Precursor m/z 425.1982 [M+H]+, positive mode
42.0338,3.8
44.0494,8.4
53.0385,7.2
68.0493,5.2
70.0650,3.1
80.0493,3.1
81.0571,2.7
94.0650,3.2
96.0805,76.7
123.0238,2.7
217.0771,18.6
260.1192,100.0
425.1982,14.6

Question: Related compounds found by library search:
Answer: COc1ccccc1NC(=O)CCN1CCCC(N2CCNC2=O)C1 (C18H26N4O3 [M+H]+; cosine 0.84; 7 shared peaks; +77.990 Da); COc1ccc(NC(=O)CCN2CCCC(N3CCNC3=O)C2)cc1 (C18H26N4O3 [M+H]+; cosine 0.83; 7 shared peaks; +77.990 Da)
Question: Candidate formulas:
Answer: C20H30Cl2N6 (+0.1 ppm), C23H25FN4O3 (-0.3 ppm), C14H31ClF2N4O6 (+2.1 ppm), C20H31F3O4S (+3.3 ppm), C18H29ClN8S (-3.6 ppm); 67 CHNOPSFCl formulas within 5 ppm
Question: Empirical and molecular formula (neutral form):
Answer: C23H25FN4O3
Question: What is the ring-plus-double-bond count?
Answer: 13
Question: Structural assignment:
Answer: CCOc1ccccc1NC(=O)CN1CCC(c2nnc(-c3ccc(F)cc3)o2)CC1
Question: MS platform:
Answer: Orbitrap ID-X, MSn scans merged into one pseudo-MS2
Question: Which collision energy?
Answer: merged NCE 20/30/40/60
